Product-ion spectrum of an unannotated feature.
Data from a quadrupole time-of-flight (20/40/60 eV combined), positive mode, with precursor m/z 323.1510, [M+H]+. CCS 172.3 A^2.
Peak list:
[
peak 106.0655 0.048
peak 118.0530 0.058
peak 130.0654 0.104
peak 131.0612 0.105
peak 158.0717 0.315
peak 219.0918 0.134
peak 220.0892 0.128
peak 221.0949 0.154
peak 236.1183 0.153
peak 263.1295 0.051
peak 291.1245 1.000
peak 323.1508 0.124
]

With [M+H]+ as the ion type, we get M = 323.1510 - 1.0073 = 322.1437.
With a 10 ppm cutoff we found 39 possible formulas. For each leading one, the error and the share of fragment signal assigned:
C15H19FN4O3 -1.2 ppm, 80%
C11H23F4N2O2P +1.2 ppm, 79%
C18H18N4O2 +2.3 ppm, 100%
C11H15FN10O +7.1 ppm, 100%
Candidate C18H18N4O2 preferred (+2.3 ppm, RDBE 12); candidates such as C11H15FN10O achieve the same coverage only with more heteroatom kinds.
Annotated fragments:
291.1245 C17H15N4O+, loss of methanol (CH4O)
263.1295 C16H15N4+, loss of C2H4O2
158.0717 C9H8N3+, loss of C9H11NO2
130.0654 C9H8N+, loss of C9H11N3O2
106.0655 C7H8N+, loss of C11H11N3O2
Fragment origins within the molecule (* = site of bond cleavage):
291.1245 *C(=O)c1cc(NCc2c[nH]nc2-c2cccnc2)ccc1C
263.1295 *c1cc(NCc2c[nH]nc2-c2cccnc2)ccc1C
158.0717 *Cc1c[nH]nc1-c1cccnc1
106.0655 *Nc1ccc(C)c(*)c1
Everything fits COC(=O)c1cc(NCc2c[nH]nc2-c2cccnc2)ccc1C, a C18H18N4O2 molecule.
